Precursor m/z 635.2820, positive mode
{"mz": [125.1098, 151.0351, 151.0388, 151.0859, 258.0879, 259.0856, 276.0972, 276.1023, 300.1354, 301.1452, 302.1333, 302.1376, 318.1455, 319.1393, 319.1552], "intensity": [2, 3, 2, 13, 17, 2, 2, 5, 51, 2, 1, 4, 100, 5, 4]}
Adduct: [2M+H]+
Formula: C16H19N3O4
Name: 2-methoxy-4-[3-methyl-1-(propan-2-yl)-1H-pyrazole-4-amido]benzoic acid
Smiles: COc1cc(NC(=O)c2cn(C(C)C)nc2C)ccc1C(=O)O
Instrument: Bruker timsTOF Pro 2
Collision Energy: 40 eV
Ccs: 286.8
